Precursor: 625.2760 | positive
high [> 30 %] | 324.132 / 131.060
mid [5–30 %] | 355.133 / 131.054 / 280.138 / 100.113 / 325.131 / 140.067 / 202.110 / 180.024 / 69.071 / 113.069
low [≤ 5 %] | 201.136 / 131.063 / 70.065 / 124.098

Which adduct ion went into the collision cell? [2M+Na]+
Mass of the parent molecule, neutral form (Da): 301.1426
Molecular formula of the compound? C16H19N3O3
Main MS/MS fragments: 131.060 C8H7N2+; 100.113 C6H14N+; 69.071 C5H9+
SMILES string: C=C(C)CN(CC)C(=O)Cn1c(-c2ccccc2)noc1=O
MS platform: Bruker timsTOF Pro 2
CE: 60 eV
CCS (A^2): 246.9
